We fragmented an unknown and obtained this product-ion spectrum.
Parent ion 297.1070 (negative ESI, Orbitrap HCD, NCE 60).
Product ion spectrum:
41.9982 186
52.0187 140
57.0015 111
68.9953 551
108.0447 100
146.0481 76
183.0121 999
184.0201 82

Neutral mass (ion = [M-H]-): 297.1070 + 1.0073 = 298.1143 Da.
Even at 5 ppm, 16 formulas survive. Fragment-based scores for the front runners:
C11H17F3N2O4 +0.8 ppm, 44%
C7H16F2N8OS +2.3 ppm, 27%
C12H13F3N6 -3.7 ppm, 40%
In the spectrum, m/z 41.9982 is attributed to CNO- from C11H17F3N2O4, which C12H13F3N6 cannot reproduce.
With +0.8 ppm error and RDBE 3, C11H17F3N2O4 fits the fragments better than the alternatives.
Sub-formulas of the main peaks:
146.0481 C8H6N2O-, loss of C3H10F3O3
68.9953 CF3-, loss of C10H16N2O4
52.0187 C3H2N-, loss of C8H14F3NO4
41.9982 CNO-, loss of C10H16F3NO3; cyanate
Substructures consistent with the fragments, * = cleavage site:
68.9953 *C(F)(F)F
ID: COC1(C(=O)O)CCN(C(=O)N(C)CC(F)(F)F)CC1  FORMULA: C11H17F3N2O4
